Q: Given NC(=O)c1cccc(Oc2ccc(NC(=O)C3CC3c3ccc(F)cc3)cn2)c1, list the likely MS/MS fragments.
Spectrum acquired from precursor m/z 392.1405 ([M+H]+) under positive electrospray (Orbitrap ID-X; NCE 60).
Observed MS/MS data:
mass/charge|I(rel)
185.0712|100
163.0554|81
135.0604|67
173.0513|30
187.0867|29
115.0542|23
211.0504|19
131.0604|18
